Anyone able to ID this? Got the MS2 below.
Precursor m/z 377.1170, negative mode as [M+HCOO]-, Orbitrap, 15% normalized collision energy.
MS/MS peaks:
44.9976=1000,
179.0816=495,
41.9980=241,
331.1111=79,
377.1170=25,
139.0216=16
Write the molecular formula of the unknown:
C17H20N2O3S
Output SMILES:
CCOc1ccc(NC(=O)NCCc2ccc(C(C)=O)s2)cc1
